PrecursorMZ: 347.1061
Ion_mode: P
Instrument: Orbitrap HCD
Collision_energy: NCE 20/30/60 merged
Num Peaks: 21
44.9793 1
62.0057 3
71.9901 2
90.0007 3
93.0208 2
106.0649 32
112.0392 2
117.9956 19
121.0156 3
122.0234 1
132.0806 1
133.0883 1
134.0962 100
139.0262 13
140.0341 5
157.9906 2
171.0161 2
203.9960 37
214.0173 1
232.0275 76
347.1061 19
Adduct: [M+H]+
Neutral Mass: 346.0987
Precursor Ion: C17H19N2O4S+
Fragments: 134.0962 C9H12N+; 106.0649 C7H8N+
Formula: C17H18N2O4S
Rdbe: 10
Groups: amide; benzene ring; pyridine
Smiles: CCS(=O)(=O)c1c[nH]c(=O)c(C(=O)N2CCCc3ccccc32)c1
